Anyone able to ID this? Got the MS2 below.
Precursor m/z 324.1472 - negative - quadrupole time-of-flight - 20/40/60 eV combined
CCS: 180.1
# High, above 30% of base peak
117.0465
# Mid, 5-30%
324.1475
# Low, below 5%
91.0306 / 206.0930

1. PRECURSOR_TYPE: [M-H]-
2. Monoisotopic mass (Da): 325.1539
3. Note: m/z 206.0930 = C10H12N3O2-
4. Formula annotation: C17H19N5O2
5. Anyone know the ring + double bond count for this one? 11
6. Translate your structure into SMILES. Cn1cc(C2OCCCC2NC(=O)c2cccc3nccn23)cn1
